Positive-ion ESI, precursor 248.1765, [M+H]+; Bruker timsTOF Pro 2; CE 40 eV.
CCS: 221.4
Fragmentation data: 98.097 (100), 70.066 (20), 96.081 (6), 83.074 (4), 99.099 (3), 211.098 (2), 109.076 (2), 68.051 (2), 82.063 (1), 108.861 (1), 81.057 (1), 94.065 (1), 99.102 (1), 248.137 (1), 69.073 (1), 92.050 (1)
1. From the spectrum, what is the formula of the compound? C14H21N3O
2. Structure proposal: C1CC(Nc2ccccc2NC(C)=O)CCN1C
3. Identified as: N-{2-[(1-methylpiperidin-4-yl)amino]phenyl}acetamide
